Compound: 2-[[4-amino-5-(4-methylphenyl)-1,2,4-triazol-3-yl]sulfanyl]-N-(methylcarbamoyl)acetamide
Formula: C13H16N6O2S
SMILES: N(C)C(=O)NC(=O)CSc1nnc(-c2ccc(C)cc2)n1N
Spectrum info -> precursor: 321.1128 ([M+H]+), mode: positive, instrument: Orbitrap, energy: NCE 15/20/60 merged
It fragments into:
57.044 3
59.990 5
115.050 2
117.070 8
118.065 26
119.049 19
135.026 4
145.076 12
148.087 7
206.062 7
247.065 8
290.071 100
